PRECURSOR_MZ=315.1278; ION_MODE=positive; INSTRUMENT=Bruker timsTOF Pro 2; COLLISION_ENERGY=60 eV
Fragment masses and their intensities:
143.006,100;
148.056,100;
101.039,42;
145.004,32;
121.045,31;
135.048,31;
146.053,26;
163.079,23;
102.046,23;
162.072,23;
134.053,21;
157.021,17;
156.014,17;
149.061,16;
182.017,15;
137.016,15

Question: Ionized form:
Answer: [M+H]+
Question: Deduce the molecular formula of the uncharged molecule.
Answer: C15H20ClFN2O2
Question: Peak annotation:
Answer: 148.056 C9H7FN+; 143.006 C7H5ClF+; 135.048 C8H6FN+; 121.045 C8H6F+; 101.039 C8H5+
Question: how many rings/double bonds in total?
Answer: 6
Question: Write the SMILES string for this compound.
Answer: CCNC(=O)CCN1CCOC(c2ccc(F)c(Cl)c2)C1
